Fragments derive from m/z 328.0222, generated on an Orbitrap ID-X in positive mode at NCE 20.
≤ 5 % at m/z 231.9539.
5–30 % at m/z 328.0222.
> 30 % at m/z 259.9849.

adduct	[M+H]+
neutral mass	327.0153
formula	C11H14BrN5S
smiles	CSc1ncc(Br)c(NCCCn2ccnc2)n1
